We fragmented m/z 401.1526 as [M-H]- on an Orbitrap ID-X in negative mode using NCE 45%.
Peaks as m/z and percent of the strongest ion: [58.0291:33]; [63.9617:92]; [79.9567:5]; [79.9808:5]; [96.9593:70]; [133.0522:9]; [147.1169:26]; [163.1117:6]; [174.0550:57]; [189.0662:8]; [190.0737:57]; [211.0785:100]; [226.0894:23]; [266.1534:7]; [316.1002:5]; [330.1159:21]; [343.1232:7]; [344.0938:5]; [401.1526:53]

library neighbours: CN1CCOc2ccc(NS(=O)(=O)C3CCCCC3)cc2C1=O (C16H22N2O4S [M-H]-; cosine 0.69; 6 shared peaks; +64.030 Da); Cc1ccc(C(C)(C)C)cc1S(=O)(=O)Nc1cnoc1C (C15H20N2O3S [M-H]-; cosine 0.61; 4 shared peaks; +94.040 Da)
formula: C21H26N2O4S
fragments: 211.0785 C11H15O2S-, 190.0737 C10H10N2O2-, 174.0550 C10H8NO2-, 96.9593 HO4S-, 63.9617 O2S-
smiles: Cc1c(C)c(C)c(S(=O)(=O)Nc2ccc3c(c2)C(=O)N(C)CCO3)c(C)c1C
